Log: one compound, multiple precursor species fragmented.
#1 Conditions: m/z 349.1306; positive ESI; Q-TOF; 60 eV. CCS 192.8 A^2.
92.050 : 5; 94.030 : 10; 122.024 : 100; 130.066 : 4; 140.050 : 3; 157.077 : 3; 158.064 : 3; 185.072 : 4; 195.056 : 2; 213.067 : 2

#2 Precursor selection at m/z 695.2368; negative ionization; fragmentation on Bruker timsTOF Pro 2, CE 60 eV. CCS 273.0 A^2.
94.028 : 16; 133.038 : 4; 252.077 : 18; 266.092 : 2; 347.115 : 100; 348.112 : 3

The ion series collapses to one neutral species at 348.1233 from 349.1306 as [M+H]+; 348.1220 from 695.2368 as [2M-H]-.
Q: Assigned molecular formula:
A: C19H16N4O3
Q: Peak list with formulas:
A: from the [M+H]+ precursor, 185.072 C11H9N2O+, 122.024 C6H4NO2+, 94.030 C5H4NO+, 92.050 C6H6N+
Q: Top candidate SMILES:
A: O=C(NCc1ccccn1)c1cccc(NC(=O)c2ccc(O)nc2)c1
